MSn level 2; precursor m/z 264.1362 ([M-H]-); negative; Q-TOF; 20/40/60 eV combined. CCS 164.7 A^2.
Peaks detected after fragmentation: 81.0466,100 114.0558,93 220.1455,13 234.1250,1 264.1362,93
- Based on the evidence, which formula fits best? C13H19N3O3
- Identify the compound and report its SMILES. Cc1nccn1CCCC(=O)N1CCC(C(=O)O)C1
